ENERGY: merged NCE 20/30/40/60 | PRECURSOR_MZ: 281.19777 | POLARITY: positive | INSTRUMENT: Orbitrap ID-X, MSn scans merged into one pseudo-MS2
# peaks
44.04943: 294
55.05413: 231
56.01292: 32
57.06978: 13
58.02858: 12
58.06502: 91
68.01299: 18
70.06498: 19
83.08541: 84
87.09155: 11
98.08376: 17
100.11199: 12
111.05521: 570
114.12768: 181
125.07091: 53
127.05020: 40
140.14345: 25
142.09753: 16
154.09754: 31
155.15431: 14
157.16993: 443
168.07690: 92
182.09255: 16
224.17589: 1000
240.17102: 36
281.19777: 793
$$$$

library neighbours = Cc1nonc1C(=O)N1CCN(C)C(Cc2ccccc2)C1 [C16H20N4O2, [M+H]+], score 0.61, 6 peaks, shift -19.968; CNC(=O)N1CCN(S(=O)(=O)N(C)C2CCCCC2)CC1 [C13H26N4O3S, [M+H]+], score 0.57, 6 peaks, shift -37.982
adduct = [M+H]+
neutral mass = 280.1899
formula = C14H24N4O2
fragments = 224.17589 C12H22N3O+; 157.16993 C9H21N2+; 111.05521 C5H7N2O+; 55.05413 C4H7+; 44.04943 C2H6N+
smiles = Cc1nonc1CC(=O)N1CCN(C)CC1CC(C)C
